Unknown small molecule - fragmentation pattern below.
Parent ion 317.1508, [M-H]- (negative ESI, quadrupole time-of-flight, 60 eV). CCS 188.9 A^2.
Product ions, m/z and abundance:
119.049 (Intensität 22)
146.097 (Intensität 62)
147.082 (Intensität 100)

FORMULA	C17H22N2O4
SMILES	NC(=O)C1(NC(=O)COc2ccc3c(c2)CCCC3)CC(O)C1
